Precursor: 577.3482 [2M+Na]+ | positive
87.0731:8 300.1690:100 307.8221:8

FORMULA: C15H23N3O2
PRECURSOR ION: C30H46N6NaO4+
FRAGMENTS: 300.1690 C15H23N3NaO2+
INSTRUMENT: Bruker timsTOF Pro 2
COLLISION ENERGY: 60 eV
CCS: 252.6
